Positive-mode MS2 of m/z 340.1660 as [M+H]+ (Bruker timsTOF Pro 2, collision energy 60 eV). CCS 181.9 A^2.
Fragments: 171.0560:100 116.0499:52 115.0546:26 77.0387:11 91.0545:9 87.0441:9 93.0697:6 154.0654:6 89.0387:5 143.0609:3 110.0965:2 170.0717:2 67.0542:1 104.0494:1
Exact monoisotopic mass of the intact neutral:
339.1583
Formula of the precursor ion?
C19H22N3O3+
Empirical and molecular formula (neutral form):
C19H21N3O3
Groups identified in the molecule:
ester; amide; methoxy; benzene ring; pyrazole
SMILES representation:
COC(=O)C1CC2CC1CC2NC(=O)c1cc(-c2ccccc2)[nH]n1
